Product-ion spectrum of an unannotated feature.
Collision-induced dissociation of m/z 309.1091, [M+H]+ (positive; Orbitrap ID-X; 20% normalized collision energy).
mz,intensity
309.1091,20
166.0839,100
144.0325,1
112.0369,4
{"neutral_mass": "308.1016", "precursor_ion": "C12H17ClF3N4+", "formula": "C12H16ClF3N4", "smiles": "CN(c1ncc(Cl)cn1)C1CCN(CC(F)(F)F)CC1"}
